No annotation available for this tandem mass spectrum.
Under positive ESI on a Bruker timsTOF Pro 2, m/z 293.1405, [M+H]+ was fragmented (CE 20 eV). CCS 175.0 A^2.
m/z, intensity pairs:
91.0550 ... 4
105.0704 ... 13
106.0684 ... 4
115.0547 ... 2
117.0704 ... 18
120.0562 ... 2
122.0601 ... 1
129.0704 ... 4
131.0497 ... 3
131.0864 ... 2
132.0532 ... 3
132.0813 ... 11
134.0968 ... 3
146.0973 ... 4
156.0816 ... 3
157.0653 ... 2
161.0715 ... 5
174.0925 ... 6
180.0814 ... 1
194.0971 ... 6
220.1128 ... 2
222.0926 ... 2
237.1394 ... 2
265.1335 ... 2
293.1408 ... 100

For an [M+H]+ ion, the uncharged species has mass 293.1405 - 1.0073 = 292.1332 Da.
The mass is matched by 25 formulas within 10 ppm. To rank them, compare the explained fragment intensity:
C17H16N4O +2.8 ppm, 87%
C14H17FN4O2 -1.1 ppm, 80%
C15H21N2O2P -2.9 ppm, 79%
C14H20N4OS -8.8 ppm, 75%
C16H21ClN2O -3.5 ppm, 73%
Fragment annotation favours C17H16N4O, with a +2.8 ppm error and RDBE of 12.
Fragment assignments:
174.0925 C11H12NO+, loss of C6H5N3
146.0973 C10H12N+, loss of C7H5N3O
132.0813 C9H10N+, loss of C8H7N3O
131.0497 C9H7O+, loss of C8H10N4
117.0704 C9H9+, loss of C8H8N4O
105.0704 C8H9+, loss of C9H8N4O
91.0550 C7H7+, loss of C10H10N4O; benzyl/tropylium
Suggested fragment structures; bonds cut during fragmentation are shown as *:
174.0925 *CC(=O)NC1CC1c1ccccc1
132.0813 *NC1CC1c1ccccc1
117.0704 *C1CC1c1ccccc1
105.0704 *CC(*)c1ccccc1
The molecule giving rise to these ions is O=C(Cn1nnc2ccccc21)NC1CC1c1ccccc1 (C17H16N4O).
